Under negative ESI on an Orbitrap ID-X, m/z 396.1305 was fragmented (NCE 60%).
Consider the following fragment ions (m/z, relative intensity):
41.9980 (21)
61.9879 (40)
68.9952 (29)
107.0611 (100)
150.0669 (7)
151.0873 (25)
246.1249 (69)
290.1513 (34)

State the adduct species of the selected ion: [M+Cl]-
Top-ranked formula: C16H22F3N3O3
Which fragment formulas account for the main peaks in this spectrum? 290.1513 C15H20N3O3-; 246.1249 C13H16N3O2-; 107.0611 C6H7N2-
Canonical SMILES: CC1Cc2c(C(=O)NC3CCC(O)(C(F)(F)F)CC3)n[nH]c2C(C)O1
